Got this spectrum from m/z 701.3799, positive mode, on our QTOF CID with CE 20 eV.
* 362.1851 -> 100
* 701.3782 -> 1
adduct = [2M+Na]+
formula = C20H25N3O2
